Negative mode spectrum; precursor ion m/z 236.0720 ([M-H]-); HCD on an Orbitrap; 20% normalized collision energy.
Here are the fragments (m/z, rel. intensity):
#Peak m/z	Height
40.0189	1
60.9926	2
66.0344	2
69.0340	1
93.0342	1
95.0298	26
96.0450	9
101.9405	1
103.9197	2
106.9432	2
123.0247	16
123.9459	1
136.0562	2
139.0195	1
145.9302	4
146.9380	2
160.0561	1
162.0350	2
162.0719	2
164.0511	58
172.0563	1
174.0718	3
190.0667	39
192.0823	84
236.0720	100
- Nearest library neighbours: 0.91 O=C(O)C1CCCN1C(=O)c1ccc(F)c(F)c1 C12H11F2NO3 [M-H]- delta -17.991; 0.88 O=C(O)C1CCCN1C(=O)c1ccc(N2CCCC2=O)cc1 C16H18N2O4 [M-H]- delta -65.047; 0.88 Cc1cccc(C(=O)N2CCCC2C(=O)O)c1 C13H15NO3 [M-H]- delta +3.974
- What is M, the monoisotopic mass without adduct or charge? 237.0801
- Formulas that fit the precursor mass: C9H17Cl2N3 (-2.9 ppm), C12H12FNO3 (-3.6 ppm), C10H12ClN5 (+4.9 ppm); 10 CHNOPSFCl formulas within 5 ppm
- Assigned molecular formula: C12H12FNO3
- Assign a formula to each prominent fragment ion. 192.0823 C11H11FNO-; 190.0667 C11H9FNO-; 123.0247 C7H4FO-; 96.0450 C5H6NO-; 95.0298 C6H4F-
- Connectivity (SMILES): O=C(c1ccc(F)cc1)N1CCCC1C(=O)O
